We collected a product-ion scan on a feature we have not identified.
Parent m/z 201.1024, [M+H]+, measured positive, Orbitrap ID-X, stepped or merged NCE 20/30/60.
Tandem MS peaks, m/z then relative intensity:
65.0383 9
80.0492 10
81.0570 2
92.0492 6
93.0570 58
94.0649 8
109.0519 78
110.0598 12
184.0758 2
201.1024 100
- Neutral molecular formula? C12H12N2O
- Report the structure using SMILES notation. Oc1ccccc1NCc1ccccn1
